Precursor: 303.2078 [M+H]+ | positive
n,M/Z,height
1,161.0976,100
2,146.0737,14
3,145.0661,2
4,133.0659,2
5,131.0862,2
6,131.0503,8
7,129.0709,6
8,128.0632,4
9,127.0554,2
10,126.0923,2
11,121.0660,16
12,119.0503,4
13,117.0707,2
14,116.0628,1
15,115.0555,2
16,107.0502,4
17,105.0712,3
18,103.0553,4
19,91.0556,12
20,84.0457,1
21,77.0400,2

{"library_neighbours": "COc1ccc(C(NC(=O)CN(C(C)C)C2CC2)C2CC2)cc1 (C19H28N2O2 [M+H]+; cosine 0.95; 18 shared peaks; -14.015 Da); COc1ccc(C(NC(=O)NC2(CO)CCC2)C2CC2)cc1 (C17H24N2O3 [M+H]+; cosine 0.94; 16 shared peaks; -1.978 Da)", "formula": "C18H26N2O2", "precursor_ion": "C18H27N2O2+", "fragments": "161.0976 C11H13O+, 146.0737 C10H10O+, 121.0660 C8H9O+", "rdbe": "7", "smiles": "C1(N(C(=O)NC(c2ccc(OC)cc2)C2CC2)C(C)C)CC1", "instrument": "Bruker timsTOF Pro 2", "collision_energy": "20/40/60 eV combined", "ccs": "250.1"}
